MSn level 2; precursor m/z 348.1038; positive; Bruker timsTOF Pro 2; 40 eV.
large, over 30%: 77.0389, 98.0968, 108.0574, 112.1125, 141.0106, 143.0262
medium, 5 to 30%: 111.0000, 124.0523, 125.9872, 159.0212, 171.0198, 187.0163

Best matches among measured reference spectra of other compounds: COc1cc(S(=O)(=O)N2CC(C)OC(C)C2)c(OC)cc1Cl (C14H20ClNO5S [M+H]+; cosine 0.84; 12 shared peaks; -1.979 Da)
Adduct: [M+H]+
So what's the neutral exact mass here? 347.0958
Molecular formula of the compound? C15H22ClNO4S
Diagnostic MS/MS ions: 77.0389 = phenyl
Output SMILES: COc1cc(S(=O)(=O)N2CC(C)CC(C)C2)c(OC)cc1Cl
